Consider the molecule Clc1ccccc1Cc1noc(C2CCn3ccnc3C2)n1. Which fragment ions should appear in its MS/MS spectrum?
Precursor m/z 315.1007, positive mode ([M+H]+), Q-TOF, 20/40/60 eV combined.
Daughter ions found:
315.1010/100 121.0766/97 125.0157/80 106.0529/23 119.0607/15 89.0386/12 149.0715/8 81.0448/6 98.9997/6 90.0460/5 245.0843/3 94.0652/2 82.0522/2
